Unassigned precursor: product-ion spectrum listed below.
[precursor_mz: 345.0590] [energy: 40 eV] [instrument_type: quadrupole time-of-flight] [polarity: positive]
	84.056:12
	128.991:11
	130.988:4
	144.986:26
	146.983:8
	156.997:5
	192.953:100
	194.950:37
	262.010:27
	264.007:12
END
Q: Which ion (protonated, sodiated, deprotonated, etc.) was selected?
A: [M+H]+
Q: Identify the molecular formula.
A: C13H14ClFN4O2S
Q: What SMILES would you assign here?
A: Cn1cnnc1C1CCCN1S(=O)(=O)c1ccc(Cl)cc1F
